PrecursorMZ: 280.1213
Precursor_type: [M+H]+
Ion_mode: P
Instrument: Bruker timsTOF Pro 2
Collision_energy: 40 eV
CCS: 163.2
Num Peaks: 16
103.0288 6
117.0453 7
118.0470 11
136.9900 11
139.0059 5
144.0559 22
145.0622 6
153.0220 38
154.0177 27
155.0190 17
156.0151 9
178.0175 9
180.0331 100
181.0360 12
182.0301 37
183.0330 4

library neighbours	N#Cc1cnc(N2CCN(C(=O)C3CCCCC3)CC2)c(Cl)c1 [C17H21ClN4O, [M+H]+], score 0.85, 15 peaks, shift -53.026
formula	C14H18ClN3O
smiles	CC(C)CC1COCCN1c1ncc(C#N)cc1Cl
